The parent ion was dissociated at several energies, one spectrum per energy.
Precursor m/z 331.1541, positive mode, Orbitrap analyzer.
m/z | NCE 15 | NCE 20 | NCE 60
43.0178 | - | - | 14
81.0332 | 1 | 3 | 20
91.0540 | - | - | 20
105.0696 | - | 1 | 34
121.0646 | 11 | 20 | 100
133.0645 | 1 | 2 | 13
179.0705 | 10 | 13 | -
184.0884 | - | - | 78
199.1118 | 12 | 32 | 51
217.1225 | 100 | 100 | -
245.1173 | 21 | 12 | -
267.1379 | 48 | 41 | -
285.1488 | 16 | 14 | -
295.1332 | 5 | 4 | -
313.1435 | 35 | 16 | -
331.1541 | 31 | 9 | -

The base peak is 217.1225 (C14H17O2+) when the collision energy is low and 121.0646 (C8H9O+) when it is high.
The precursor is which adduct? [M+H]+. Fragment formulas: 313.1435 C19H21O4+; 285.1488 C18H21O3+; 267.1379 C18H19O2+; 245.1173 C15H17O3+; 217.1225 C14H17O2+; 199.1118 C14H15O+; 184.0884 C13H12O+; 179.0705 C10H11O3+. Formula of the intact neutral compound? C19H22O5. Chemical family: Terpene lactones. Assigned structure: CC1=CC(=O)CC2C1(O)CCC(C)C21CC(c2ccoc2)OC1=O. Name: 5'-(furan-3-yl)-4a-hydroxy-4,7-dimethylspiro[5,6,7,8a-tetrahydro-1H-naphthalene-8,3'-oxolane]-2,2'-dione. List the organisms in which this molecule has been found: Croton schiedeanus.
